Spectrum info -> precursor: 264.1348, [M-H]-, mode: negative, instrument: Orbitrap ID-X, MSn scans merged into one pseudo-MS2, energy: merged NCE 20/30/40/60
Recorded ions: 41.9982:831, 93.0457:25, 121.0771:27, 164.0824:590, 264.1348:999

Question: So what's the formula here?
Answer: C13H19N3O3
Question: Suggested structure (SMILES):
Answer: CC(C)c1ncncc1C(=O)NCC(C)(C)C(=O)O
